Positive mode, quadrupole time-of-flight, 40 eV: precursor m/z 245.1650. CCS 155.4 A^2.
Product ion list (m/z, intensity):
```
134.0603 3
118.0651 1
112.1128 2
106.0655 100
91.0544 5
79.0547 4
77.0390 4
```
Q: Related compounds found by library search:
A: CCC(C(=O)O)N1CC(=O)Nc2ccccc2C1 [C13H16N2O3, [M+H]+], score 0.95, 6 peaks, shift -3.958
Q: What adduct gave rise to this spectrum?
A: [M+H]+
Q: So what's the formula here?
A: C15H20N2O
Q: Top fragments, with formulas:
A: 106.0655 C7H8N+; 91.0544 C7H7+; 79.0547 C6H7+
Q: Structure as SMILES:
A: O=C1CN(CCCC2CC2)Cc2ccccc2N1
